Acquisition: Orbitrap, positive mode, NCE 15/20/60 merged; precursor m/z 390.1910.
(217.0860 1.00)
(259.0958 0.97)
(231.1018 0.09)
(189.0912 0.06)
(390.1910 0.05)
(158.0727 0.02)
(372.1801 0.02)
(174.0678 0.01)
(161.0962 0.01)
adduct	[M+H]+
neutral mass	389.1838
candidate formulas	C21H27NO6 (-0.3 ppm), C13H29ClFN5O5 (-1.0 ppm), C15H28FN7S2 (+1.4 ppm), C19H27ClF3N3 (-2.1 ppm), C22H31NOS2 (-2.5 ppm); 38 CHNOPSFCl formulas within 5 ppm
formula	C21H27NO6
precursor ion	C21H28NO6+
smiles	C(C(C)C)C(NC(=O)CCc1c(C)c2ccc(OC)c(C)c2oc1=O)C(=O)O
name	EiM07-28543
